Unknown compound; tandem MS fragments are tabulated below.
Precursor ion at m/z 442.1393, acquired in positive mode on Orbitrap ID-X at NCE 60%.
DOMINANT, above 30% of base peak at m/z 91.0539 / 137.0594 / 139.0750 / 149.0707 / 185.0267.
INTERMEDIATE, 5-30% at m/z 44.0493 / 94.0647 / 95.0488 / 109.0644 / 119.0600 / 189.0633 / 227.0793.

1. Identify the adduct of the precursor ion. [M+H]+
2. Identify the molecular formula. C20H22F3N3O3S
3. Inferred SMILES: COc1ccc(S(=O)(=O)N2CC3CN(c4ccc(C(F)(F)F)cn4)CC3C2)cc1C
